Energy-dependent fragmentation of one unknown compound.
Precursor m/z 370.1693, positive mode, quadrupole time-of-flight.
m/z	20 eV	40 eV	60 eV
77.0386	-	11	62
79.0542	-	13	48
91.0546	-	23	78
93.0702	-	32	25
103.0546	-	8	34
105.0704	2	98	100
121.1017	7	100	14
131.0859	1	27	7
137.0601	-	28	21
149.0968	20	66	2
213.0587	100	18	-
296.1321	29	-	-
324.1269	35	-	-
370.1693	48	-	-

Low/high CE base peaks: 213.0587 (C10H13O3S+) / 105.0704 (C8H9+).
Which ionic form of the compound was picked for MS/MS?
[M+H]+
Chemical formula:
C18H27NO5S
Assigned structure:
CCOC(=O)C1CCN(S(=O)(=O)c2ccc(OCC)c(C)c2C)CC1
Best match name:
ethyl 1-(4-ethoxy-2,3-dimethylbenzenesulfonyl)piperidine-4-carboxylate
